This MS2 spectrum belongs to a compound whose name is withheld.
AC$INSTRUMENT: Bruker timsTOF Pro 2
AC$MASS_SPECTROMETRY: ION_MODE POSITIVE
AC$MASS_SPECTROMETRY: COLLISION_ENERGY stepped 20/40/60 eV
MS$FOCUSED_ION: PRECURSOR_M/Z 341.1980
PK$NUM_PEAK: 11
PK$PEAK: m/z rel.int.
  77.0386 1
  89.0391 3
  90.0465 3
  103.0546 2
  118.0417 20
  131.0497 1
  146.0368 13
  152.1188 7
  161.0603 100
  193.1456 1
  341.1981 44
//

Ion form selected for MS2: [M+H]+
Which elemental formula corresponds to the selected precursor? C19H25N4O2+
Which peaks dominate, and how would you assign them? 161.0603 C10H9O2+, 152.1188 C8H14N3+, 118.0417 C6H4N3+
Best-fit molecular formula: C19H24N4O2
Write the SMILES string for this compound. COc1cccc2cc(CNCCc3nnc4n3CCCCC4)oc12
